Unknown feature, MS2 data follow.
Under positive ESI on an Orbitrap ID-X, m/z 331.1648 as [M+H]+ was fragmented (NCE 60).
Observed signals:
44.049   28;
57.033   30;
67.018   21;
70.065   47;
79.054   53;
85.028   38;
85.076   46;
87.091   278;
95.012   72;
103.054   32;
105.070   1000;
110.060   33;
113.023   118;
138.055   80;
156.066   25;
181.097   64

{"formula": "C18H22N2O4", "smiles": "Cc1ccc(CC(=O)N2CCN(C(=O)C3CC3C(=O)O)CC2)cc1"}
